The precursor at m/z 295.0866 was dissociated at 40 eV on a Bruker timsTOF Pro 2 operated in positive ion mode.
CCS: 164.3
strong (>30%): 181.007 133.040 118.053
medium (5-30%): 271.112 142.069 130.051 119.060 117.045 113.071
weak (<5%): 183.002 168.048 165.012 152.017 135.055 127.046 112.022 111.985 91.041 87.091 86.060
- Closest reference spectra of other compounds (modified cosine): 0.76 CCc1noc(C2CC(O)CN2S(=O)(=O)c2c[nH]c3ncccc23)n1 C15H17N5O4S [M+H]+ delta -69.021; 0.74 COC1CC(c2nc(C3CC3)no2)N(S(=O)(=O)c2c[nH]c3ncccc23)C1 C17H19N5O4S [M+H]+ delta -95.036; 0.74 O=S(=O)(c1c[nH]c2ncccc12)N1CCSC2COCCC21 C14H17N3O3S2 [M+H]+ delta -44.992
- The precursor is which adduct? [M+H]+
- Provide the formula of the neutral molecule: C12H14N4O3S
- Report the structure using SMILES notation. CC1CN(S(=O)(=O)c2c[nH]c3ncccc23)CC(=O)N1
